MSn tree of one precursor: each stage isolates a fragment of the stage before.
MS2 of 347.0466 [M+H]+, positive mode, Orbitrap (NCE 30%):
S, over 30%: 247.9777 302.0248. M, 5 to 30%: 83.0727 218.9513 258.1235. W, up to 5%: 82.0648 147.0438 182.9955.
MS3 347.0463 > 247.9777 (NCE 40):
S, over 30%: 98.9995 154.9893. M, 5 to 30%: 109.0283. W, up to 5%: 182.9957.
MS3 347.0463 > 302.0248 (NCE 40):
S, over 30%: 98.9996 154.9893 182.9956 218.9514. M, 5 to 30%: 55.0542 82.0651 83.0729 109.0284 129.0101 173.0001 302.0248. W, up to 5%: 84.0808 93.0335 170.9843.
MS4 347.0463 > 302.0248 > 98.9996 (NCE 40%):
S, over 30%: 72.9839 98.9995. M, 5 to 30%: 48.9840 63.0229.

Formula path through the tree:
C13H16ClN2O5S+ -(C5H9NO)-> C8H7ClNO4S+
C13H16ClN2O5S+ -(CH3NO)-> C12H13ClNO4S+
- Assigned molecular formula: C13H15ClN2O5S
- Can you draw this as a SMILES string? NC(=O)C1CCCN(S(=O)(=O)c2ccc(C(=O)O)cc2Cl)C1
- Best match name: 4-[(3-carbamoylpiperidin-1-yl)sulfonyl]-3-chlorobenzoic acid
